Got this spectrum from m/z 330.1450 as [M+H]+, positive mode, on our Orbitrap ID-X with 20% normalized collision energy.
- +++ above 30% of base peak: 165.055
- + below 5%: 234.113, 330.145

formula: C17H19N3O4
fragments: 165.055 C9H9O3+
smiles: COc1ccc(C(=O)N2CCC(Oc3ncccn3)C2)c(OC)c1
